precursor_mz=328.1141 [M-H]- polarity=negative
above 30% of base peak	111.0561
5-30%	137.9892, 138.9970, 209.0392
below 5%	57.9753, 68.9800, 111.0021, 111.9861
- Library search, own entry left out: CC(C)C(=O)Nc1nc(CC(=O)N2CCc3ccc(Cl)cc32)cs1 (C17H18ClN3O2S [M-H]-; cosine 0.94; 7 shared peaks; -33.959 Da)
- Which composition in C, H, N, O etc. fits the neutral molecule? C14H20FN3O3S
- Interpret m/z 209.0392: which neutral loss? C5H10FNO
- Structure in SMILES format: CC(C)C(=O)Nc1nc(CC(=O)N2CC(F)CC2CO)cs1
- MS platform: Orbitrap ID-X
- Which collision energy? NCE 60%
